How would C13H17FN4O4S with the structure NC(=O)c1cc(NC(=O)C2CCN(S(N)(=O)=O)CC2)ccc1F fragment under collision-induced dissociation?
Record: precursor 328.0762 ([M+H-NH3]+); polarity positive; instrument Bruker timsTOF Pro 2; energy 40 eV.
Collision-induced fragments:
{"peaks": [[67.0426,3,"C4H5N+"],[80.0506,10],[82.0656,100,"C5H8N+"],[83.0741,3,"C5H9N+"],[84.0806,4,"C5H10N+"],[105.0452,25,"C6H5N2+"],[125.0523,3,"C6H6FN2+"],[133.0401,56,"C7H5N2O+"],[138.0365,5],[153.0465,23,"C7H6FN2O+"],[167.0621,16,"C8H8FN2O+"],[191.0982,9,"C11H12FN2+"],[199.9828,4],[217.0086,29],[229.0076,4],[246.0319,3]]}
